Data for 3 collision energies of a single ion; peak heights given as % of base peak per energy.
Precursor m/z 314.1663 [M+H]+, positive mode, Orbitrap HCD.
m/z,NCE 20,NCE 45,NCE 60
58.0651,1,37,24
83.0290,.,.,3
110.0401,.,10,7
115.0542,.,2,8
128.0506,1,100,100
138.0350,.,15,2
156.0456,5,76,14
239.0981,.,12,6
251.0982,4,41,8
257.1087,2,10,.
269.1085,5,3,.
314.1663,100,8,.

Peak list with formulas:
251.0982 C16H12FN2+, 239.0981 C15H12FN2+, 138.0350 C7H5FNO+, 58.0651 C3H8N+
Neutral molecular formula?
C18H20FN3O
What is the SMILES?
c1cc(C(=O)Nc2cccc3c2CCN(CC)C3)nc(C)c1F
